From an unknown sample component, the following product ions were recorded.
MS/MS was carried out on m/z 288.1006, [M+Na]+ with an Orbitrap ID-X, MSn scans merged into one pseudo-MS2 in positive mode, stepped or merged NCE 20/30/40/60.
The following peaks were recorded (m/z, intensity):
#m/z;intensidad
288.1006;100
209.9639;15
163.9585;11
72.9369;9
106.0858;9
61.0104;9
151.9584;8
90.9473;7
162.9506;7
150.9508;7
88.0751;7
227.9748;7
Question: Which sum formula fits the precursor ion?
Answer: C14H16FNNaO3+
Question: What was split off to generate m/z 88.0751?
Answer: C10H6FNaO2
Question: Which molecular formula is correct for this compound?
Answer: C14H16FNO3
Question: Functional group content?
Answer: carboxylic acid, amide, benzene ring, piperidine, aryl fluoride
Question: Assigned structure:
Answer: Cc1cc(C(=O)N2CCCC(C(=O)O)C2)ccc1F
